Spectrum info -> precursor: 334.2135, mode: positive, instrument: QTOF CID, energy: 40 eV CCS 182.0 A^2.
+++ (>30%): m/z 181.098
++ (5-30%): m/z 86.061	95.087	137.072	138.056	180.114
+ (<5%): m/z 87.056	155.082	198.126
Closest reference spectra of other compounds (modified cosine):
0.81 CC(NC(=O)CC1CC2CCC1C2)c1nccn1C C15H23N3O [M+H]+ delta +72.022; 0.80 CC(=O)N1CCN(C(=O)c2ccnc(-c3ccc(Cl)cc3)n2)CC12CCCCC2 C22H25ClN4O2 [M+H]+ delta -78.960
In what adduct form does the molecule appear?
[M+H]+
Neutral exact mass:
333.2052
Neutral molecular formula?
C18H27N3O3
Determine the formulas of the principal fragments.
181.098 C9H13N2O2+, 180.114 C9H14N3O+, 138.056 C7H8NO2+, 137.072 C7H9N2O+, 95.087 C7H11+, 86.061 C4H8NO+
Annotation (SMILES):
CC(=O)N1CCN(C(=O)c2cc(C(C)C)on2)CC12CCCCC2
